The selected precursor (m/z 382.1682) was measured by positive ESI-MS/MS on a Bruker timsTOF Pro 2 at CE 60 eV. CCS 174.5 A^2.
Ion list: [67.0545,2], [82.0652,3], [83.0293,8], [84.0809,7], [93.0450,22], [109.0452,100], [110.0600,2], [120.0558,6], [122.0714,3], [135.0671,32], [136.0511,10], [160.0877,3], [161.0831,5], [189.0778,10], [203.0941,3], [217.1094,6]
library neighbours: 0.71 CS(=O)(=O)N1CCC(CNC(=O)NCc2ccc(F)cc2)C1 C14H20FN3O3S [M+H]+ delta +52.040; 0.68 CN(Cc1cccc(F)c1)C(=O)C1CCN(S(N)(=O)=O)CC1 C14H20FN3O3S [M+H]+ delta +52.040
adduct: [M+H]+
formula: C20H20FN5O2
precursor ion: C20H21FN5O2+
fragments: 135.0671 C6H7N4+; 120.0558 C6H6N3+; 109.0452 C7H6F+; 93.0450 C5H5N2+; 84.0809 C5H10N+; 82.0652 C5H8N+
smiles: Cc1ccnc(-c2noc(C3CCCN(C(=O)Cc4ccc(F)cc4)C3)n2)n1
